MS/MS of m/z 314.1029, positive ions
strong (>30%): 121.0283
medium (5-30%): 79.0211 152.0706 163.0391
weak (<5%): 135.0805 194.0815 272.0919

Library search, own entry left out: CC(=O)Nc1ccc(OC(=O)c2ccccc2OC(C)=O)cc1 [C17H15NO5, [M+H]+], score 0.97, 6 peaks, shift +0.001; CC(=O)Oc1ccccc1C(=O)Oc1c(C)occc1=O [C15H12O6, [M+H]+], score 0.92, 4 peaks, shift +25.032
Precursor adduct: [M+H]+
What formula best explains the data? C17H15NO5
Parent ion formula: C17H16NO5+
Which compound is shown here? Parcetasal
Candidate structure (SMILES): CC(=O)Nc1ccc(OC2(C)OC(=O)c3ccccc3O2)cc1
Instrument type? Orbitrap ID-X
CE: NCE 20%
